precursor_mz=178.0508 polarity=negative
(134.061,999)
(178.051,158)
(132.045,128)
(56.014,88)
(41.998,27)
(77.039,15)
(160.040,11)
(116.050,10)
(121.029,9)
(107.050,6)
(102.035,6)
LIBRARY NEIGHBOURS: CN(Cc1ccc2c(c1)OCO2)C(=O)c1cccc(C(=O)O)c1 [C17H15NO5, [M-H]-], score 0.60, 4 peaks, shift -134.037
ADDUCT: [M-H]-
FORMULA: C9H9NO3
FRAGMENTS: 134.061 C8H8NO-; 132.045 C8H6NO-; 56.014 C2H2NO-
CLASS: Benzoic acids and derivatives
NAME: Hippuric acid
SMILES: O=C(O)CNC(=O)c1ccccc1
INSTRUMENT: Orbitrap ID-X
COLLISION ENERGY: NCE 30
